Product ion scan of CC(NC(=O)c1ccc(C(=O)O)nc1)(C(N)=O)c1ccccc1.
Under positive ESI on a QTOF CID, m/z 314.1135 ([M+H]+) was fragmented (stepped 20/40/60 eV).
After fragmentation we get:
77.0391 5 C6H5+
103.0546 16 C8H7+
105.0338 5
120.0811 32 C8H10N+
121.0399 11 C6H5N2O+
127.0545 9
146.0603 21 C9H8NO+
148.0760 20 C9H10NO+
152.0598 5
153.0682 11
154.0667 6
180.0807 19
195.0921 8 C13H11N2+
205.0761 4 C14H9N2+
223.0870 48 C14H11N2O+
251.0820 14 C15H11N2O2+
268.1084 17 C15H14N3O2+
269.0929 100 C15H13N2O3+
296.1036 8 C16H14N3O3+
314.1140 12 C16H16N3O4+
Ion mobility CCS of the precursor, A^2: 179.6
